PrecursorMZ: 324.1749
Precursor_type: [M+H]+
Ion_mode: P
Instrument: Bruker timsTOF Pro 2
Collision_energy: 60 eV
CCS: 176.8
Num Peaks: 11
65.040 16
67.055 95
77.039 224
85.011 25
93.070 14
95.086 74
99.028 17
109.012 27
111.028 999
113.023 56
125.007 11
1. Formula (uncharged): C16H25N3O2S
2. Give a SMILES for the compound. CN(CCc1cccs1)C(=O)NCC1CCC(C(N)=O)CC1
